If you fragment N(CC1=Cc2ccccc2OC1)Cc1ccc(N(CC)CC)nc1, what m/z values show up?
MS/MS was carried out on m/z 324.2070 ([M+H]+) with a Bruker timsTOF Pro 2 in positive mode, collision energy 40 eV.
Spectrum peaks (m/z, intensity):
m/z:
163.1239, 165.1395, 150.1034, 135.0926, 137.1083, 178.1348, 145.0658, 151.1237, 148.0968, 94.0658, 150.1162, 123.0923, 107.0498
RelativeIntensity:
1000, 579, 303, 285, 242, 178, 100, 84, 84, 68, 64, 49, 45
